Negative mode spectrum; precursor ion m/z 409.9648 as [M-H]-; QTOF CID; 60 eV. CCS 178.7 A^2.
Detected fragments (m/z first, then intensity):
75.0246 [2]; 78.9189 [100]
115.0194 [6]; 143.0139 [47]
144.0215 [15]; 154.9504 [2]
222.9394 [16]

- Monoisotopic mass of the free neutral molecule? 410.9718
- Formula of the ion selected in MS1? C17H8BrF3NO3-
- Annotated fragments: 222.9394 C9H4BrO2-; 144.0215 C9H4O2-; 143.0139 C9H3O2-; 115.0194 C8H3O-; 78.9189 Br-
- Annotation, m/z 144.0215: C9H4O2-
- Precursor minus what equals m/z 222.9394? C8H4F3NO
- What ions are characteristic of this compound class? 78.9189 = bromide
- Molecular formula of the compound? C17H9BrF3NO3
- Rings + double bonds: 12
- Which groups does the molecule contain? amide; benzene ring; trifluoromethyl; aryl bromide
- Structural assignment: O=C(Nc1ccccc1C(F)(F)F)c1cc(=O)c2ccc(Br)cc2o1
